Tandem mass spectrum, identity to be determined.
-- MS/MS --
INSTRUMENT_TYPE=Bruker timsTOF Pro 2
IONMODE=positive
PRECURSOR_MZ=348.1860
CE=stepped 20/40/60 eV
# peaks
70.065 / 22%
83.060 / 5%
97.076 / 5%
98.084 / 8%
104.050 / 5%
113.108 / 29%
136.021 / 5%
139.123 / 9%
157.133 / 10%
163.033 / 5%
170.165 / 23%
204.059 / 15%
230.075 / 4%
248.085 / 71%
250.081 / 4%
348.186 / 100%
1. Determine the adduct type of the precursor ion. [M+H]+
2. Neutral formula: C17H25N5OS
3. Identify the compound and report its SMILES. CN1CCN(CC(O)CN(C)c2nc(-c3ccccc3)ns2)CC1
